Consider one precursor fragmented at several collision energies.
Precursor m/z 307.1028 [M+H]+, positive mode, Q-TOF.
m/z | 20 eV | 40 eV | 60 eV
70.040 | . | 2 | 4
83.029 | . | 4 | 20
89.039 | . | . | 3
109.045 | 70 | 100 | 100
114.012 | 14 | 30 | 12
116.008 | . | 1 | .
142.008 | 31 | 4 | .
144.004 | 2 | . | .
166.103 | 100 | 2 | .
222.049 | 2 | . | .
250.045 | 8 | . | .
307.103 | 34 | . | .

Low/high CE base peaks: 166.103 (C10H13FN+) / 109.045 (C7H6F+).
- Formula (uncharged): C14H15FN4OS
- Structure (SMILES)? O=C(CSc1nnc[nH]1)N(Cc1ccccc1F)C1CC1
